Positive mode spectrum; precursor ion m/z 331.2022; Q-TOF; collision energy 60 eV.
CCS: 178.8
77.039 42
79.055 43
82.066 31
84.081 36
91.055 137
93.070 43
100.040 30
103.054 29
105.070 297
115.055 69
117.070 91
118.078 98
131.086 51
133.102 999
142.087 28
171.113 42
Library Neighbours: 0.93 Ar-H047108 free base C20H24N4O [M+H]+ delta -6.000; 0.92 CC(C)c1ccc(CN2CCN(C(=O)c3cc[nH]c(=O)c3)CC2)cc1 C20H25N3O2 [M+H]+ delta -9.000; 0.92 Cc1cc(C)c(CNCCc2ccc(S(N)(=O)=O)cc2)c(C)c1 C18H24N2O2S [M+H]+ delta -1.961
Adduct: [M+H]+
Neutral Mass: 330.1943
Formula: C19H26N2O3
Diagnostic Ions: 91.055 = benzyl/tropylium, 77.039 = phenyl
Smiles: Cc1cc(C)c(CC(=O)N2CCC(CN3CCOC3=O)C2)c(C)c1
